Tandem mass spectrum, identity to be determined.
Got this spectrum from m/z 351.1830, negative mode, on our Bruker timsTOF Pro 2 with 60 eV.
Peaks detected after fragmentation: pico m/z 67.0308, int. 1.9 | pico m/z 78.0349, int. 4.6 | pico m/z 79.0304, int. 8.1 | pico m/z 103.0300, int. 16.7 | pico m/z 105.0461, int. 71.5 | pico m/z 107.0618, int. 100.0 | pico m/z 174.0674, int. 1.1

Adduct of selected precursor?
[M-H]-
Formula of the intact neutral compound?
C20H24N4O2
Please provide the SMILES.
C1CC(NC(=O)C(C)c2cncnc2)CCN1C(=O)c1ccc(C)cc1
